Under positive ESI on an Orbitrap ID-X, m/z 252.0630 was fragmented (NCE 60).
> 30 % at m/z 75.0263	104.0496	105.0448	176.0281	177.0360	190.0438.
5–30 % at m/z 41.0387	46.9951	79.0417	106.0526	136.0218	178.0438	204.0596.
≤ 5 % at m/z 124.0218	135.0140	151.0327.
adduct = [M+H]+
formula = C11H13N3S2
smiles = CSCCNc1nc(-c2cccnc2)cs1
